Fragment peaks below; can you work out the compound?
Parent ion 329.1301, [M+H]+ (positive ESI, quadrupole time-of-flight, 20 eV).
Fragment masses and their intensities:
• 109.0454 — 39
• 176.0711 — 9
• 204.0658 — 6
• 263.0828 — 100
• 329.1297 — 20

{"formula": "C18H17FN2O3", "smiles": "C(=O)(CN1C(=O)C2C3C=CC(C3)C2C1=O)NCc1cccc(F)c1"}
